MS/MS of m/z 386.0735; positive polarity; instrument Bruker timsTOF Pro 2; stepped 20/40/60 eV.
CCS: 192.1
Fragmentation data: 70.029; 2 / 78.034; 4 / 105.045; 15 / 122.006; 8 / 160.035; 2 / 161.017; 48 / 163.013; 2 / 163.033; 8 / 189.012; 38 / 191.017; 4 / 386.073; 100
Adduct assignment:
[M+H]+
Q: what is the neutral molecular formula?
C19H16ClN3O2S
Which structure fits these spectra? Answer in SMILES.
O=C(c1cnc(-c2ccccn2)s1)N1CCOC(c2cccc(Cl)c2)C1
